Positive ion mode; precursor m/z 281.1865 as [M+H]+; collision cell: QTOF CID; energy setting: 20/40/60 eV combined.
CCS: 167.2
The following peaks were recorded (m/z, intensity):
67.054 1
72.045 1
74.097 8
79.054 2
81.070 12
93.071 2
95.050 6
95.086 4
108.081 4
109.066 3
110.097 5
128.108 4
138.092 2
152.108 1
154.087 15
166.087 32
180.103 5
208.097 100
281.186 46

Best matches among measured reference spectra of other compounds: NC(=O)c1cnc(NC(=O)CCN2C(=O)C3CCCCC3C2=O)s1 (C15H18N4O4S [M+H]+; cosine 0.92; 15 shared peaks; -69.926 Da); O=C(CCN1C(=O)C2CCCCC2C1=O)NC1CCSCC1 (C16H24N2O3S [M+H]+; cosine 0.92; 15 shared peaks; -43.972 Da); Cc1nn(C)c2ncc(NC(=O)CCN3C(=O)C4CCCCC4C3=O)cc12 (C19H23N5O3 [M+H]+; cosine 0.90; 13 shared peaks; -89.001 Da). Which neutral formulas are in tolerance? C15H24N2O3 (+1.9 ppm), C14H29ClO3 (-4.6 ppm), C8H21FN8O2 (+7.4 ppm), C15H27ClF2 (+8.2 ppm); 12 CHNOPSFCl formulas within 10 ppm. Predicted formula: C15H24N2O3. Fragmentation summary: 208.097 C11H14NO3+; 166.087 C9H12NO2+; 154.087 C8H12NO2+; 81.070 C6H9+; 74.097 C4H12N+. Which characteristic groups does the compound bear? amide, imide. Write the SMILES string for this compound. CCN(CC)C(=O)CCN1C(=O)C2CCCCC2C1=O.
